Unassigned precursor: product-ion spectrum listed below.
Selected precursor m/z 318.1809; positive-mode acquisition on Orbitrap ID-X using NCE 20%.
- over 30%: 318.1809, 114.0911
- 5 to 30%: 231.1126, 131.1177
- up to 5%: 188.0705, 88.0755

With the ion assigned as [M+H]+, the free molecule has mass 318.1809 - 1.0073 = 317.1736.
Mass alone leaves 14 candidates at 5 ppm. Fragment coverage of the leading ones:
C17H23N3O3 -1.0 ppm, 100%
C12H24ClN7O +1.7 ppm, 100%
C10H20FN9O2 +3.9 ppm, 100%
Result: C17H23N3O3 (-1.0 ppm, RDBE 8). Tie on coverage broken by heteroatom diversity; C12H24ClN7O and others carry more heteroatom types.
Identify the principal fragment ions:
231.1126 C13H15N2O2+, loss of morpholine (C4H9NO)
188.0705 C11H10NO2+, loss of C6H14N2O
131.1177 C6H15N2O+, loss of C11H9NO2
114.0911 C6H12NO+, loss of C11H12N2O2
88.0755 C4H10NO+, loss of C13H14N2O2
What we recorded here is 1-(4-methylphenyl)-3-{[2-(4-morpholinyl)ethyl]amino}-2,5-pyrrolidinedione, with formula C17H23N3O3 and SMILES C1(=O)C(NCCN2CCOCC2)CC(=O)N1c1ccc(C)cc1.
